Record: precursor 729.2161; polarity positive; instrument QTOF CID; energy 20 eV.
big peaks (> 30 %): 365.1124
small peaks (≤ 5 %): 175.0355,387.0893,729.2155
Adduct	[2M+H]+
Formula	C18H15F3N2O3
Precursor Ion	C36H31F6N4O6+
Rdbe	11
Smiles	O=C1CC(C(=O)NCc2ccc(OC(F)(F)F)cc2)c2ccccc2N1
